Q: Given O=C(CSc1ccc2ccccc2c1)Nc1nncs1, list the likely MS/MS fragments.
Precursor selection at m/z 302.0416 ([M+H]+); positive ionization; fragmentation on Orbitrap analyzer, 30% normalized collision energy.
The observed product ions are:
62.018 [8]
102.012 [100] C2H4N3S+
173.042 [11] C11H9S+
